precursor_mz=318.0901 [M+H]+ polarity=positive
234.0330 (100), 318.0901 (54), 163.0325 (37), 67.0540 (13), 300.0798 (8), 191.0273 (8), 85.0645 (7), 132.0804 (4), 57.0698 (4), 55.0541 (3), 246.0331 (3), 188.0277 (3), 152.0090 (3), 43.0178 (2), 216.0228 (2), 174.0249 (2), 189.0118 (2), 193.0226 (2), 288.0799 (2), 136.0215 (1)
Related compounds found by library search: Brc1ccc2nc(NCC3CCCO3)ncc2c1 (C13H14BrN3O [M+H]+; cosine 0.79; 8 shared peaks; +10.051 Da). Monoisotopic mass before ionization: 317.0834. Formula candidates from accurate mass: C15H15N3O3S (-1.9 ppm), C16H16NO4P (+3.6 ppm), C8H21ClN5O2PS (-4.4 ppm), C9H21Cl2N5OS (-4.9 ppm); 30 CHNOPSFCl formulas within 5 ppm. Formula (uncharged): C15H15N3O3S. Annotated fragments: 300.0798 C15H14N3O2S+; 246.0331 C11H8N3O2S+; 234.0330 C10H8N3O2S+; 85.0645 C5H9O+; 67.0540 C5H7+; 57.0698 C4H9+; 55.0541 C4H7+. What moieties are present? pyridine, thiophene, pyrimidine. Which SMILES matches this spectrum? c1cnc2sc3c(c(=O)n(CC4CCCO4)c(=O)n3C)c2c1. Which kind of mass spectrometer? Orbitrap ID-X. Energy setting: stepped or merged NCE 20/30/60.
